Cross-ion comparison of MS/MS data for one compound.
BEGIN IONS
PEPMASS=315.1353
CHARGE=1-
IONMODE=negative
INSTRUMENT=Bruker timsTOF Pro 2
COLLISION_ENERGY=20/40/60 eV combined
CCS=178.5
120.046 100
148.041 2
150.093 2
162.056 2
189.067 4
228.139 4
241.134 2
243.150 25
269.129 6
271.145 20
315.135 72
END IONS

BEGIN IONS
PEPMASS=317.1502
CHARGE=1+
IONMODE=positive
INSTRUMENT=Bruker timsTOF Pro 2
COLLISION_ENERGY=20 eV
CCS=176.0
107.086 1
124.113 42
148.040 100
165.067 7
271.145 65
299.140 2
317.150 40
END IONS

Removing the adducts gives 316.1426 from 315.1353 as [M-H]-; 316.1429 from 317.1502 as [M+H]+.
Determine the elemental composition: C17H20N2O4. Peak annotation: from the [M+H]+ precursor, 271.145 C16H19N2O2+, 165.067 C8H9N2O2+, 148.040 C8H6NO2+, 124.113 C8H14N+. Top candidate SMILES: NC(=O)c1ccc(C(=O)N2C(C(=O)O)CC3CCCCC32)cc1. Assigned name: 1-(4-carbamoylbenzoyl)-octahydro-1H-indole-2-carboxylic acid.
